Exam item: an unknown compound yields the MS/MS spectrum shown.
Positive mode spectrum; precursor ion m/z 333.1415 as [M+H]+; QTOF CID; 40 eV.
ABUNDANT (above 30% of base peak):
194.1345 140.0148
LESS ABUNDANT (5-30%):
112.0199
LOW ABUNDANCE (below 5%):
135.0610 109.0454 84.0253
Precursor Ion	C18H19F2N2O2+
Formula	C18H18F2N2O2
Rdbe	10
Smiles	O=C(c1cc(F)cnc1O)N1CCC(Cc2cccc(F)c2)CC1
